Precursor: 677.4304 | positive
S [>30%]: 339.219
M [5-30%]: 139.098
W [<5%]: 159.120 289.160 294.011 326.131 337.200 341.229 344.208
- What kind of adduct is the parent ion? [2M+H]+
- Neutral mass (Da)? 338.2107
- Molecular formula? C20H26N4O
- Write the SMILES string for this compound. Cc1nnc2n1CCN(C(=O)CC1CCC(C)(C)c3ccccc31)C2
- Which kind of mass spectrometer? Bruker timsTOF Pro 2
- Which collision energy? 60 eV
- Collision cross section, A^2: 254.1
